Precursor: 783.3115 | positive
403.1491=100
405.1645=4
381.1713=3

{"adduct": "[2M+Na]+", "neutral_mass": "380.1597", "formula": "C19H20N6O3", "fragments": "403.1491 C19H20N6NaO3+", "instrument": "Bruker timsTOF Pro 2", "collision_energy": "stepped 20/40/60 eV", "ccs": "274.3"}
